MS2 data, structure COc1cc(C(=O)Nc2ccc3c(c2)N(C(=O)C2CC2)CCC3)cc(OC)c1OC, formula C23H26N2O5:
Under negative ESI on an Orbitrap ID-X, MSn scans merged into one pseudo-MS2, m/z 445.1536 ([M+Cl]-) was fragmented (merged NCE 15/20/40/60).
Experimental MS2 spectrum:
- Big peaks: 41.003 [C2HO-],409.177 [C23H25N2O5-]
- Mid-size peaks: 112.003,379.130 [C21H19N2O5-],445.151
- Small peaks: 327.012,394.153 [C22H22N2O5-]
